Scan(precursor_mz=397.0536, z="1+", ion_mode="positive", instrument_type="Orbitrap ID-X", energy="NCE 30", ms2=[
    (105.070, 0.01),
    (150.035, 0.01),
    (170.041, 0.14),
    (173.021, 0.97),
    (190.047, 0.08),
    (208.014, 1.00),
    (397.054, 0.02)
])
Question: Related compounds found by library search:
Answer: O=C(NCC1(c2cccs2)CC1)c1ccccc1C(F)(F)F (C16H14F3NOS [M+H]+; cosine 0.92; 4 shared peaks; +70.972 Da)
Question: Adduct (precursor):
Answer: [M+H]+
Question: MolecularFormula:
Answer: C16H11ClF6N2O
Question: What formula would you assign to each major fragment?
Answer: 208.014 C8H6ClF3N+; 190.047 C8H7F3NO+; 173.021 C8H4F3O+; 170.041 C8H6F2NO+
Question: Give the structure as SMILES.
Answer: O=C(NCCc1ncc(C(F)(F)F)cc1Cl)c1ccccc1C(F)(F)F
Question: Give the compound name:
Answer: Fluopyram
